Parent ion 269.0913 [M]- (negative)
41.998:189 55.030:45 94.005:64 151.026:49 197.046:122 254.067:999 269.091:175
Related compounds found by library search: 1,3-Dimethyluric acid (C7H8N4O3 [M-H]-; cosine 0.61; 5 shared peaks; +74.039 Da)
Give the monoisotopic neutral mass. 269.0913
From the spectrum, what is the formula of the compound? C13H11N5O2
Annotate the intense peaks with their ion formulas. 254.067 C12H8N5O2-, 41.998 CNO-
Diagnostic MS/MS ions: 41.998 = cyanate
Sum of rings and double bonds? 11
SMILES: Cn1nc(-c2ccccc2)nc2c(=O)n(C)c(=O)nc1-2
Which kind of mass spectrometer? Orbitrap ID-X, MSn scans merged into one pseudo-MS2
Which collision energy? merged NCE 20/30/40/60
